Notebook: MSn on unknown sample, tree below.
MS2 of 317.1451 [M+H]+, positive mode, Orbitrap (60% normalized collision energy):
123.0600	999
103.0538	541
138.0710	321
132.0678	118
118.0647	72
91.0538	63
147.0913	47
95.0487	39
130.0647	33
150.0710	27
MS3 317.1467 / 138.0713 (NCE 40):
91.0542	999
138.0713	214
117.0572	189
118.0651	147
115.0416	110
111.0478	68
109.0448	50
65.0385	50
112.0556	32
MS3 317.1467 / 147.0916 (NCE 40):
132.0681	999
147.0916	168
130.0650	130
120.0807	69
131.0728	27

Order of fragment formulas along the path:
C18H19F2N2O+, minus C10H10FNO gives C8H9FN+
C18H19F2N2O+, minus C9H8F2O gives C9H11N2+
Provide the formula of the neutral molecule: C18H18F2N2O
Structural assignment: CC(C(=O)Nc1ccc2c(c1F)CCNC2)c1ccccc1F
